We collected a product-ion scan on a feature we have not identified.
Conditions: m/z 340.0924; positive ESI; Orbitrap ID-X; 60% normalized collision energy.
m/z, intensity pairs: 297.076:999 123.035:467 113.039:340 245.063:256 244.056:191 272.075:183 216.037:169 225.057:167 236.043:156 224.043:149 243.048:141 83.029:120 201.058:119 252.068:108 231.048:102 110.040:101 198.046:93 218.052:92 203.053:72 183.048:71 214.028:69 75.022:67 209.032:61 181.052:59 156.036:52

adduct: [M+H]+
formula: C13H9F4N7
smiles: CNc1ncc(-c2nnnn2-c2ccc(F)cc2)c(C(F)(F)F)n1
